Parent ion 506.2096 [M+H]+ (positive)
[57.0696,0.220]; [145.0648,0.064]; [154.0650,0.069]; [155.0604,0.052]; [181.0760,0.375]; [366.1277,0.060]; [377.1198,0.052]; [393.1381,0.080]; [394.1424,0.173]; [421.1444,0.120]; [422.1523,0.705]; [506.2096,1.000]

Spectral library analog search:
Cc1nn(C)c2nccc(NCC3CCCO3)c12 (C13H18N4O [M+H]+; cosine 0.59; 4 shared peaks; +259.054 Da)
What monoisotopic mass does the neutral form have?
505.2026
Formulas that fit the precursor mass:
C29H24FN7O (-0.6 ppm), C19H31N5O11 (+0.6 ppm), C21H33F5NO5P (+1.3 ppm), C31H27N3O4 (+4.3 ppm); 144 CHNOPSFCl formulas within 5 ppm
MolecularFormula:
C29H24FN7O
Main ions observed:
422.1523 C24H17FN7+; 394.1424 C22H16N7O+; 57.0696 C4H9+
So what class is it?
Pyridines and derivatives / Phenylpyridines
Substructure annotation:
amide, benzene ring, pyridine, imidazole, pyrazole, aryl fluoride
Name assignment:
Adavivint
Structure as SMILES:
CC(C)CC(=O)Nc1cncc(-c2ccc3[nH]nc(-c4nc5c(-c6cccc(F)c6)cncc5[nH]4)c3c2)c1
Which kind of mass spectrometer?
Orbitrap ID-X, MSn scans merged into one pseudo-MS2
Which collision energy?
merged NCE 20/40/60
